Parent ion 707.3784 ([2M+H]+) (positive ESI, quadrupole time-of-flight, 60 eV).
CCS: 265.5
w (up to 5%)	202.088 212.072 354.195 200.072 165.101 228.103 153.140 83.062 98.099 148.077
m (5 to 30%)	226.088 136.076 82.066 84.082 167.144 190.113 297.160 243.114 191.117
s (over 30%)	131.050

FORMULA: C19H23N5O2
FRAGMENTS: 131.050 C9H7O+; 84.082 C5H10N+; 82.066 C5H8N+
SMILES: Cc1c(C(=O)N(C)Cc2cc3ccccc3o2)nnn1C1CCNCC1
